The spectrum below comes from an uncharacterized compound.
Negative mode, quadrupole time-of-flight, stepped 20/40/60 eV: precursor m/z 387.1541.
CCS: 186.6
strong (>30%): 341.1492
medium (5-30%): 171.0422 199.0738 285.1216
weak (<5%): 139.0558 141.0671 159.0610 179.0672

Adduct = [M+HCOO]-
Neutral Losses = CH2O2 (formic acid from the adduct) to 341.1492
Formula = C17H21F3N2O2
Groups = amide; benzene ring; trifluoromethyl
Smiles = CCC(=O)NCC(=O)NCC1(c2cccc(C(F)(F)F)c2)CCC1
